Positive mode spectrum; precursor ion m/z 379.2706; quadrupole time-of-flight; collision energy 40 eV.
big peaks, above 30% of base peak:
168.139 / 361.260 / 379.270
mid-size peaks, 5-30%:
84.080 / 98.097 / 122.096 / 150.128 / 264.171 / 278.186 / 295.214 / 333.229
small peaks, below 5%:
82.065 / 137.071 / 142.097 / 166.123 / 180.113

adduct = [M+H]+
formula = C20H34N4O3
fragments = 361.260 C20H33N4O2+; 278.186 C15H24N3O2+; 168.139 C10H18NO+; 122.096 C8H12N+; 84.080 C5H10N+
smiles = O=C1NC2CN(C(=O)C(C)C)CCC2N1C1CCN(CC2(O)CCC2)CC1
